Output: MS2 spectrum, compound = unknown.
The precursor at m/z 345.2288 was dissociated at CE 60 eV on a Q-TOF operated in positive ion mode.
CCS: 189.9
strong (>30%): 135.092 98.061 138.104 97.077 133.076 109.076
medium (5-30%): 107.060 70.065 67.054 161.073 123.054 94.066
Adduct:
[M+H]+
Composition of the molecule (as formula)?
C19H28N4O2
Predicted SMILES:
C(CC1=CCCCC1)NC(=O)C1CC(=O)N(C)C1c1cnn(C)c1C
